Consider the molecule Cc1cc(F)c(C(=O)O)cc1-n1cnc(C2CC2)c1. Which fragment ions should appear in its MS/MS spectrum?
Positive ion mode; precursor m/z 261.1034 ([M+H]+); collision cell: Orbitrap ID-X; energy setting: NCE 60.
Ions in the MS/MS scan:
55.054 / 0.83; 67.041 / 1.00; 80.049 / 0.49; 82.065 / 0.92; 136.056 / 0.27; 162.071 / 0.54; 233.073 / 0.27 <C12H10FN2O2+>; 261.104 / 0.33 <C14H14FN2O2+>
